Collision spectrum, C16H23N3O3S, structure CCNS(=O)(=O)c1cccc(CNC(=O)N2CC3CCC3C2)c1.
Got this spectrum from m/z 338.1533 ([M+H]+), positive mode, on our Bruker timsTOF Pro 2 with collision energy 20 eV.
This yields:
strong (>30%): 98.0967 [C6H12N+] 338.1538 [C16H24N3O3S+]
medium (5-30%): 81.0702 [C6H9+] 124.0760 [C7H10NO+]
weak (<5%): 96.0812 [C6H10N+]
